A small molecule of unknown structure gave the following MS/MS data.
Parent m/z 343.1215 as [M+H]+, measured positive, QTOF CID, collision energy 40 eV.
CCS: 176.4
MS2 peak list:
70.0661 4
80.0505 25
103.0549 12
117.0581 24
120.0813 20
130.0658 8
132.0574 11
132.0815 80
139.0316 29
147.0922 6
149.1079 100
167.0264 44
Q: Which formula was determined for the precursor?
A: C19H20ClN2O2+
Q: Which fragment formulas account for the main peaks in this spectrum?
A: 167.0264 C9H8ClO+, 149.1079 C9H13N2+, 139.0316 C8H8Cl+, 132.0815 C9H10N+, 120.0813 C8H10N+, 117.0581 C8H7N+, 103.0549 C8H7+, 80.0505 C5H6N+
Q: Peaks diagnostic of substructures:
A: 70.0661 = pyrrolinium (proline/pyrrolidine immonium)
Q: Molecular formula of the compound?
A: C19H19ClN2O2
Q: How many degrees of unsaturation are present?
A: 11
Q: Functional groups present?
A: amide; benzene ring; pyridine; pyrrolidine; aryl chloride
Q: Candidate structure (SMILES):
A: O=C(C1COc2ccc(Cl)cc2C1)N1CCCC1c1ccccn1
